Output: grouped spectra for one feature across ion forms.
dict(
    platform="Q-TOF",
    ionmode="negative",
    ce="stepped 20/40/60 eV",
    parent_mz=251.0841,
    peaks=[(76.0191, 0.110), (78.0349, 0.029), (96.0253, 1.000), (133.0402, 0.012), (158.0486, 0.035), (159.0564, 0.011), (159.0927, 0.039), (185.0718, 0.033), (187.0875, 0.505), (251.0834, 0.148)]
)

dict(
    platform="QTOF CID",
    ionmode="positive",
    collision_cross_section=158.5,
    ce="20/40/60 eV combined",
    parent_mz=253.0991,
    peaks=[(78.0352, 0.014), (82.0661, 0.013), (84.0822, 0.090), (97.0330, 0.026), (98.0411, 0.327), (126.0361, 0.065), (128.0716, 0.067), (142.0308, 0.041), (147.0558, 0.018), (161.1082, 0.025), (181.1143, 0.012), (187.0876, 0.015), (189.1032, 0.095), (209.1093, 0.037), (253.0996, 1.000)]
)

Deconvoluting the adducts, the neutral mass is 252.0914 from 251.0841 as [M-H]-; 252.0918 from 253.0991 as [M+H]+.
Candidate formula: C12H13FN2O3
Major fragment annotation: from the [M+H]+ precursor, 209.1093 C11H14FN2O+; 128.0716 C6H10NO2+; 126.0361 C6H5FNO+; 98.0411 C5H5FN+; 84.0822 C5H10N+
Candidate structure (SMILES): O=C(O)C1CCCCN1C(=O)c1ccncc1F
Identify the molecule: 1-(3-fluoropyridine-4-carbonyl)piperidine-2-carboxylic acid
